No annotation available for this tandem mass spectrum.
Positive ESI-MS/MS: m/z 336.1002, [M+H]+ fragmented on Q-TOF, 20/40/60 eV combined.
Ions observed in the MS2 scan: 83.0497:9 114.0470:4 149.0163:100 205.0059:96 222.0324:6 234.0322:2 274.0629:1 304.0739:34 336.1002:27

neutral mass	335.0924
precursor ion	C17H19ClNO4+
fragments	304.0739 C16H15ClNO3+; 222.0324 C11H9ClNO2+; 205.0059 C11H6ClO2+; 149.0163 C9H6Cl+; 83.0497 C5H7O+
neutral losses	CH4O (methanol) to 304.0739
formula	C17H18ClNO4
rdbe	9
groups	amide; methoxy; benzene ring; furan; aryl chloride
smiles	COC1CCOCC1NC(=O)c1ccc(-c2ccccc2Cl)o1
